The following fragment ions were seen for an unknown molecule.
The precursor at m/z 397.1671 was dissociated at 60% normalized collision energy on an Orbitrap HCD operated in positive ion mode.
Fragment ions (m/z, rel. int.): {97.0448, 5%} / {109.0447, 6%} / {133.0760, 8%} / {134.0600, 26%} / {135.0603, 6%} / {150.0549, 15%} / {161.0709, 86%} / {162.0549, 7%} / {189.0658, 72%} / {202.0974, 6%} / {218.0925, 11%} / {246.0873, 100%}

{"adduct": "[M+H]+", "neutral_mass": "396.1598", "precursor_ion": "C21H22FN4O3+", "diagnostic_ions": "109.0447 = fluorobenzyl", "formula": "C21H21FN4O3", "groups": "amide, benzene ring, pyridine, pyrimidine, aryl fluoride", "smiles": "CCc1c(C(=O)N2CCC2c2cccc(F)c2)cnc2c1c(=O)n(C)c(=O)n2C"}
